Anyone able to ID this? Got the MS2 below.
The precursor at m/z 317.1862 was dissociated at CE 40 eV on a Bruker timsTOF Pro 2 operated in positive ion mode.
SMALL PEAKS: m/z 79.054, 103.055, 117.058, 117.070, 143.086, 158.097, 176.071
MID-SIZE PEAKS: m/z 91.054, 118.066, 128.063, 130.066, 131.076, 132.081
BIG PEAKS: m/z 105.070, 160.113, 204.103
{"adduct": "[M+H]+", "precursor_ion": "C18H25N2O3+", "formula": "C18H24N2O3", "groups": "amide, carbamate, benzene ring", "smiles": "O=C(NCC1CCC1)C(Cc1ccccc1)N1CCCOC1=O"}
